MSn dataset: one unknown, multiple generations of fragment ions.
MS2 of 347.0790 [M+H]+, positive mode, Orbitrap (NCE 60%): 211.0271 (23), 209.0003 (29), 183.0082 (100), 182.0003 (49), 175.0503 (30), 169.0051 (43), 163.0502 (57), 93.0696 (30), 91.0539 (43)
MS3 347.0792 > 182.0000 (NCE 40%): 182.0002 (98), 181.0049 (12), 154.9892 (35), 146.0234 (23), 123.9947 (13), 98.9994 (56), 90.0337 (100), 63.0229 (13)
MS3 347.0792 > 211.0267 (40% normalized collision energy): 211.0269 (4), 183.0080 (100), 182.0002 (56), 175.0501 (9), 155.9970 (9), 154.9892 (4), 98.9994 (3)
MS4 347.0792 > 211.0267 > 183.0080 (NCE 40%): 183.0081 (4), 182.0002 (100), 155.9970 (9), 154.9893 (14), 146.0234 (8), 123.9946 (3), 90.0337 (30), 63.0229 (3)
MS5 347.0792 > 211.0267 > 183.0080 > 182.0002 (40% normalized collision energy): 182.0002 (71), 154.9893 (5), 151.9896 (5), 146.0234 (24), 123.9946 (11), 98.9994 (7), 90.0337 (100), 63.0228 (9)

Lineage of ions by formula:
C17H16ClN2O4+ -(C9H11NO2)-> C8H5ClNO2+
C17H16ClN2O4+ -(C8H8O2)-> C9H8ClN2O2+ -(CH2N)-> C8H6ClNO2+ -(H)-> C8H5ClNO2+
1. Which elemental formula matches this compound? C17H15ClN2O4
2. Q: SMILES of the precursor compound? Cc1ccc(OCC(=O)NN=Cc2cc3c(cc2Cl)OCO3)cc1
